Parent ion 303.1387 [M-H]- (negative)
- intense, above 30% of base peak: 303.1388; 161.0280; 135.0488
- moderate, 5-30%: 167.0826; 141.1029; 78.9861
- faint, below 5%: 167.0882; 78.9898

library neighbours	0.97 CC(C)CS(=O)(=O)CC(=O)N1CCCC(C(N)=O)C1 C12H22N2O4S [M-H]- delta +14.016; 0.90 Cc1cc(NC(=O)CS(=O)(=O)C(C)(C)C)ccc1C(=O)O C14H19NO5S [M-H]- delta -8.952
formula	C13H24N2O4S
precursor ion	C13H23N2O4S-
fragments	161.0280 C6H9O3S-, 141.1029 C7H13N2O-, 135.0488 C5H11O2S-
smiles	C1CC(C)N(C(=O)CS(=O)(=O)CC(C)C)CC1C(N)=O
instrument	Bruker timsTOF Pro 2
collision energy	20 eV
ccs	172.9
